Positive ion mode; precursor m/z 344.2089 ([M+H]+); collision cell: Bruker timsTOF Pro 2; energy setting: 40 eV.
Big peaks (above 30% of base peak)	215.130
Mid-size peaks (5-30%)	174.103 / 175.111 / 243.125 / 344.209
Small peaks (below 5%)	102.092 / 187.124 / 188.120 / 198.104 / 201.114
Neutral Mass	343.2008
Precursor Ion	C18H26N5O2+
Fragments	243.125 C13H15N4O+, 215.130 C12H15N4+, 188.120 C11H14N3+, 174.103 C10H12N3+
Formula	C18H25N5O2
Rdbe	9
Groups	amide, morpholine, pyrazole, pyrimidine
Smiles	Cc1cc(C)nc(-n2nc(C)c(CC(=O)N3CCOCC3C)c2C)n1
